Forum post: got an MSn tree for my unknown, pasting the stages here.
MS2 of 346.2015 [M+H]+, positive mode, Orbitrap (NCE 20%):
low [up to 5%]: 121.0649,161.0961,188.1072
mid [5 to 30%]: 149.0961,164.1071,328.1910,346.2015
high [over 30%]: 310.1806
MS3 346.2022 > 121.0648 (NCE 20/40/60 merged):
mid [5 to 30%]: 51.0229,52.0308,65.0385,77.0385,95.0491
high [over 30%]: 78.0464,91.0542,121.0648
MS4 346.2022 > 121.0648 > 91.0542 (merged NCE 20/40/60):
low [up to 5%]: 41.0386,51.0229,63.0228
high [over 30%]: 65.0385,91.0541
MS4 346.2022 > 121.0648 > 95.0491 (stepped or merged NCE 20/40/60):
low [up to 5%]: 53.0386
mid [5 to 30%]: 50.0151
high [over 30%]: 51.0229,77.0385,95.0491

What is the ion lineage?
C20H28NO4+ -(C12H19NO3)-> C8H9O+ -(CH2O)-> C7H7+
C20H28NO4+ -(C12H19NO3)-> C8H9O+ -(C2H2)-> C6H7O+
FORMULA: C20H27NO4
SMILES: c1cc(OC)ccc1C(O)C(C)NC(C)C(O)c1ccc(OC)cc1
